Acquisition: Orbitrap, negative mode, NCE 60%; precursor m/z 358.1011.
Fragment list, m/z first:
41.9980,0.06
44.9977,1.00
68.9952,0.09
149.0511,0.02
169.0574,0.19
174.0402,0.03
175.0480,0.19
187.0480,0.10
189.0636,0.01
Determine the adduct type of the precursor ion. [M+HCOO]-. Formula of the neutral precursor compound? C14H14F3N3O2. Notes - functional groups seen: amide; furan; pyrazole; trifluoromethyl. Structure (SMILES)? c1(C(F)(F)F)cc(C2CC2)n(CC(=O)NCc2ccco2)n1.
